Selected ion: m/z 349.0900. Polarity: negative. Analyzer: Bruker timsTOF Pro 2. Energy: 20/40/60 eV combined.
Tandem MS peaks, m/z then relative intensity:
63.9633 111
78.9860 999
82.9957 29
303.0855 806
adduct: [M+HCOO]-
candidate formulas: C12H20N2O3S2 (+0.9 ppm), C11H17ClN4O4 (-6.7 ppm), C10H19F3N2OS2 (+8.9 ppm), C11H19ClF2O5 (+9.5 ppm); 59 CHNOPSFCl formulas within 10 ppm
formula: C12H20N2O3S2
fragments: 303.0855 C12H19N2O3S2-; 78.9860 CH3O2S-; 63.9633 O2S-
rdbe: 4
groups: sulfone; urea; thiophene
smiles: N(C(=O)NC(C)CCS(C)(=O)=O)C(C)c1cccs1
name: 3-(4-methanesulfonylbutan-2-yl)-1-[1-(thiophen-2-yl)ethyl]urea
